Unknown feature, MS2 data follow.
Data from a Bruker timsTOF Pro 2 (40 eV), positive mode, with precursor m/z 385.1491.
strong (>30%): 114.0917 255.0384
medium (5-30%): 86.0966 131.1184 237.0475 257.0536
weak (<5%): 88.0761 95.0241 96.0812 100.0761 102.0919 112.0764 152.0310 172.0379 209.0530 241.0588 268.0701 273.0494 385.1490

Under [M+H]+, neutral M equals 385.1491 - 1.0073 = 384.1418 Da.
Formula: C17H19F3N4O3, +2.3 ppm, RDBE 9 (one of 122 candidates at 10 ppm).
Working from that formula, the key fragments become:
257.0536 C11H8F3N2O2+, loss of C6H12N2O
255.0384 C11H6F3N2O2+, loss of C6H14N2O
237.0475 C11H7F2N2O2+, loss of C6H13FN2O
131.1184 C6H15N2O+, loss of C11H5F3N2O2
114.0917 C6H12NO+, loss of C11H8F3N3O2
88.0761 C4H10NO+, loss of C13H10F3N3O2
86.0966 C5H12N+, loss of C12H8F3N3O3
Putative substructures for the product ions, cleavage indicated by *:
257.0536 *C(=O)c1nn(-c2ccccc2C(F)(F)F)cc1O
255.0384 *C(=O)c1nn(-c2ccccc2C(F)(F)F)cc1O
131.1184 *NCC1CN(C)CCO1
114.0917 *CC1CN(C)CCO1
Solution: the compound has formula C17H19F3N4O3 and SMILES C(=O)(NCC1CN(C)CCO1)c1nn(-c2ccccc2C(F)(F)F)cc1O.
